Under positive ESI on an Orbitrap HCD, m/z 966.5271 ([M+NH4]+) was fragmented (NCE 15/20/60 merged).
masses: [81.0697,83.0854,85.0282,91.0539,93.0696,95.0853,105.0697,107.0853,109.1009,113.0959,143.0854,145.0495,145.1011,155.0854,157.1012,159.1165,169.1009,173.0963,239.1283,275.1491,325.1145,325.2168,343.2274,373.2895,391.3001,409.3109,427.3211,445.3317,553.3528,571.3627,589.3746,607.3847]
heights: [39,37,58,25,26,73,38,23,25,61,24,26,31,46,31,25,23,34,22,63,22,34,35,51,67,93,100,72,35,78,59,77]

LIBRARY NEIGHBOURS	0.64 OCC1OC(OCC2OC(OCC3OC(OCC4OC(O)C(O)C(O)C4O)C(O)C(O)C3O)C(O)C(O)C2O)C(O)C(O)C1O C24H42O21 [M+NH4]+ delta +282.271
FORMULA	C46H76O20
FRAGMENTS	607.3847 C34H55O9+; 589.3746 C34H53O8+; 571.3627 C34H51O7+; 445.3317 C28H45O4+; 427.3211 C28H43O3+; 409.3109 C28H41O2+; 113.0959 C7H13O+; 95.0853 C7H11+
GROUPS	alcohol; glycoside; epoxide; steroid-type tetracycle
SMILES	CC(C)=C(C)CC(O)C(C)C1CCC2C3C4OC4C4(O)CC(OC5OC(CO)C(OC6OC(CO)C(OC7OC(CO)C(O)C(O)C7O)C(O)C6O)C(O)C5O)CC(O)C4(C)C3CCC12C
